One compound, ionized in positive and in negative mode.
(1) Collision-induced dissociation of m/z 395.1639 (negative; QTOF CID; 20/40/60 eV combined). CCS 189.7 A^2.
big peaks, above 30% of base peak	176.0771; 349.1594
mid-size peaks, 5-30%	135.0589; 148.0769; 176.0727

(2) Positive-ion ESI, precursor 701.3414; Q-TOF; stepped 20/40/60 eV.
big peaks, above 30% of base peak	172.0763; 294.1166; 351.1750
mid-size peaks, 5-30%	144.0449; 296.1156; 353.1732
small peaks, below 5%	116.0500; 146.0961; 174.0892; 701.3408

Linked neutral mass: 350.1657 from 395.1639 as [M+HCOO]-; 350.1671 from 701.3414 as [2M+H]+
Formula	C18H26N2O3S
Fragments	from the [2M+H]+ precursor, 294.1166 C15H20NO3S+, 172.0763 C11H10NO+, 144.0449 C9H6NO+, 116.0500 C8H6N+
Smiles	CCCCS(=O)(=O)N(Cc1ccc(C(=O)NC2CC2)cc1)C1CC1
